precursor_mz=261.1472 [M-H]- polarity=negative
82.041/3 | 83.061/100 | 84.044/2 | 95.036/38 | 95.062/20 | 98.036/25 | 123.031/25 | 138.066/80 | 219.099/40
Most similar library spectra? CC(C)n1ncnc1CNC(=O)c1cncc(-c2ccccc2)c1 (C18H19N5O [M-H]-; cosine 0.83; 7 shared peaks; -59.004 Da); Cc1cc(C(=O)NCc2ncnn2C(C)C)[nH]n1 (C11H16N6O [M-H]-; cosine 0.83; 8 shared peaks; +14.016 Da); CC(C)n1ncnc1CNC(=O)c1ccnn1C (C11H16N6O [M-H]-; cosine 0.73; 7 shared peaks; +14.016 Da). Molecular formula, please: C12H18N6O. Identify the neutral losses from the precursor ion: C3H6 (propene) to 219.099. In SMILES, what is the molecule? Cc1cc(C(=O)NCc2nncn2C(C)C)n(C)n1. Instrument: Bruker timsTOF Pro 2. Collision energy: 40 eV. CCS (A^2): 164.9.
